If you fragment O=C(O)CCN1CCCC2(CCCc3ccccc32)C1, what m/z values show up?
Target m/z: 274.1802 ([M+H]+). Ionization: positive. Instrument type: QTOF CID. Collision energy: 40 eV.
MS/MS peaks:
> 214.1594 12
> 143.0858 58
> 131.0859 100
> 129.0701 51
> 128.0624 34
> 117.0702 50
> 115.0546 13
> 91.0546 18
Ion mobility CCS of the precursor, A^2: 165.3
